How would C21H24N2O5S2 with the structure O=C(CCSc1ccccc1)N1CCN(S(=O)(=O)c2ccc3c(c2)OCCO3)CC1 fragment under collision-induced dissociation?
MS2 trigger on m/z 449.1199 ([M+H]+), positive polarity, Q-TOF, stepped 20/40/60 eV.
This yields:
mass=285.0916;height=999
mass=449.1204;height=527 C21H25N2O5S2+
mass=137.0430;height=291 C8H9S+
mass=135.0396;height=239
mass=123.0274;height=205 C7H7S+
mass=199.0069;height=142 C8H7O4S+
mass=109.0116;height=133 C6H5S+
mass=85.0775;height=87 C4H9N2+
mass=165.0376;height=84 C9H9OS+
mass=339.1029;height=58
mass=107.0137;height=43 C6H3O2+
mass=151.0396;height=38
